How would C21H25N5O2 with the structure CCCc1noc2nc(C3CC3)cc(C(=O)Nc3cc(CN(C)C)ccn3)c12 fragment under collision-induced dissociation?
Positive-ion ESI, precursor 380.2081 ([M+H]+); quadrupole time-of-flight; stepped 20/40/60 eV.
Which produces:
- 78.0343 (4) C5H4N+,
- 116.0498 (4) C8H6N+,
- 187.0517 (7) C10H7N2O2+,
- 229.0982 (9) C13H13N2O2+,
- 238.0973 (4),
- 263.0931 (6) C15H11N4O+,
- 266.0925 (3) C15H12N3O2+,
- 281.1044 (46) C15H13N4O2+,
- 294.1115 (9) C16H14N4O2+,
- 323.1505 (35) C18H19N4O2+,
- 338.1622 (53) C18H20N5O2+,
- 380.2087 (100) C21H26N5O2+
